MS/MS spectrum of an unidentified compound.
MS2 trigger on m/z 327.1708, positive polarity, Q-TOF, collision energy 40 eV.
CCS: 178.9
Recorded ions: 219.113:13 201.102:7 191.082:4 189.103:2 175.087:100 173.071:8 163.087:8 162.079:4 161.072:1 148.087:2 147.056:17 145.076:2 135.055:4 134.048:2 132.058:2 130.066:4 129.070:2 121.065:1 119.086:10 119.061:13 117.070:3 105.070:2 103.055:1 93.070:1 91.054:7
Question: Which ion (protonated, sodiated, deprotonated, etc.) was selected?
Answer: [M+H]+
Question: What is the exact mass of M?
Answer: 326.1630
Question: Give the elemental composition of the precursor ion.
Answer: C19H23N2O3+
Question: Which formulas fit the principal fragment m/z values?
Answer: 175.087 C10H11N2O+, 147.056 C8H7N2O+, 119.061 C7H7N2+
Question: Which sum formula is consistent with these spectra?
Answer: C19H22N2O3
Question: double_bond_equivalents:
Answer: 10
Question: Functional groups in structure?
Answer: alcohol; benzene ring; imidazole
Question: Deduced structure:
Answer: C(C(O)COc1cccc(C)c1)n1c(=O)n(CC)c2ccccc21
